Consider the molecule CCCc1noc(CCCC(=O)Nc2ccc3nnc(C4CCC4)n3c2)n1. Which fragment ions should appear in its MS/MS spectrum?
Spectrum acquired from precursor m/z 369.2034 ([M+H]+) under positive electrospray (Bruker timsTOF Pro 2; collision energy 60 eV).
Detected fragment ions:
{81.0454, 27}|{85.0765, 8}|{108.0560, 100}|
{111.0557, 9}|{131.0608, 7}|{134.0353, 9}|
{134.0719, 6}|{159.0673, 17}|{160.0755, 6}|
{161.0825, 42}|{176.0823, 7}|{187.0618, 13}|
{201.0773, 9}|{229.1091, 13}|{257.1040, 22}
